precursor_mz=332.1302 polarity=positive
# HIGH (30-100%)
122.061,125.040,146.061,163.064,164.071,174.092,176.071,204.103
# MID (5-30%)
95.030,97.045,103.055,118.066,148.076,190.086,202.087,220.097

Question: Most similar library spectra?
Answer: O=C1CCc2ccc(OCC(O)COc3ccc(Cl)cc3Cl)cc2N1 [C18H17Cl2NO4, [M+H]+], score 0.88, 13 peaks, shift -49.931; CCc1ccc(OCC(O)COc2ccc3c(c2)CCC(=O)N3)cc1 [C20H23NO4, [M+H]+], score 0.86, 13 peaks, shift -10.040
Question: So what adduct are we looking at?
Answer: [M+H]+
Question: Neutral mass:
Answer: 331.1220
Question: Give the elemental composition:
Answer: C18H18FNO4
Question: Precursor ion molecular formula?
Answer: C18H19FNO4+
Question: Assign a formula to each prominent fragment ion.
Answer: 176.071 C10H10NO2+; 174.092 C11H12NO+; 164.071 C9H10NO2+
Question: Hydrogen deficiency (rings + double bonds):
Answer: 10
Question: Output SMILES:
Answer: O=C1CCc2ccc(OCC(O)COc3ccc(F)cc3)cc2N1
Question: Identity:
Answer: 7-[3-(4-fluorophenoxy)-2-hydroxypropoxy]-1,2,3,4-tetrahydroquinolin-2-one
Question: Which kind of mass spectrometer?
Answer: Bruker timsTOF Pro 2
Question: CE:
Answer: 40 eV
Question: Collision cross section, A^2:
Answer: 170.2
